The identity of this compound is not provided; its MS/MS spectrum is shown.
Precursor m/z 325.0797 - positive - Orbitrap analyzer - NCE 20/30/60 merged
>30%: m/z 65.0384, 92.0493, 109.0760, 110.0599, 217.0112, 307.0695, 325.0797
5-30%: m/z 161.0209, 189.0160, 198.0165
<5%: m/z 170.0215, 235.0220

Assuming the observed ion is [M+H]+, M is 325.0797 - 1.0073 = 324.0724 Da.
48 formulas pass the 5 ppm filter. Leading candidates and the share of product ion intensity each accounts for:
C10H17N2O8P +0.5 ppm, 100%
C10H17FN4O3S2 -0.6 ppm, 100%
C15H11F3N2O3 +0.8 ppm, 100%
C9H13FN4O8 +2.1 ppm, 100%
C13H16N4O2S2 +2.9 ppm, 100%
Same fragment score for C15H11F3N2O3 and C10H17N2O8P; reported formula C15H11F3N2O3 (error +0.8 ppm, RDBE 10).
Interpretation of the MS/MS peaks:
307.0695 C15H10F3N2O2+, loss of water (H2O)
217.0112 C9H4F3O3+, loss of C6H8N2
198.0165 C9H3F3NO+, loss of C6H9NO2
109.0760 C6H9N2+, loss of C9H3F3O3
92.0493 C6H6N+, loss of C9H6F3NO3
The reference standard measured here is 2-((6-Methylpyridin-2-yl)carbamoyl)-5-(trifluoromethyl)benzoic acid, C15H11F3N2O3, Cc1cccc(NC(=O)c2ccc(C(F)(F)F)cc2C(=O)O)n1.
Ontology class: Benzene and substituted derivatives / Trifluoromethylbenzenes
